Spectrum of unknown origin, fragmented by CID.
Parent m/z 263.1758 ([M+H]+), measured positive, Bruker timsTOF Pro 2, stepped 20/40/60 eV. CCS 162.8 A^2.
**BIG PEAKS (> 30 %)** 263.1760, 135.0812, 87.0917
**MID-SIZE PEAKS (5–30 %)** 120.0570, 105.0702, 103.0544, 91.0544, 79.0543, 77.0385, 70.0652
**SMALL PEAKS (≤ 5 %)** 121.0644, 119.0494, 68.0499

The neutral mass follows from [M+H]+ as 263.1758 - 1.0073 = 262.1685 Da.
7 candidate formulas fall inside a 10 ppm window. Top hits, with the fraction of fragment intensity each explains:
C15H22N2O2 +1.5 ppm, 100%
C10H23ClN6 +4.8 ppm, 68%
C8H19FN8O +7.4 ppm, 73%
Formula C15H22N2O2 matches the most product ion signal (+1.5 ppm, 6 rings plus double bonds).
Going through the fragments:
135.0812 C9H11O+, loss of C6H12N2O
105.0702 C8H9+, loss of C7H14N2O2
103.0544 C8H7+, loss of C7H16N2O2
87.0917 C4H11N2+, loss of C11H12O2
70.0652 C4H8N+, loss of C11H15NO2; pyrrolinium (proline/pyrrolidine immonium)
Pieces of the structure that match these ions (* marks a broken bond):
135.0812 *C(C)c1ccc(OC)cc1
105.0702 *c1ccc(C(*)C)cc1
103.0544 *c1ccc(C(*)C)cc1
87.0917 *N1CCC(N)C1
Assigned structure C(=O)(CC(C)c1ccc(OC)cc1)N1CCC(N)C1; molecular formula C15H22N2O2.
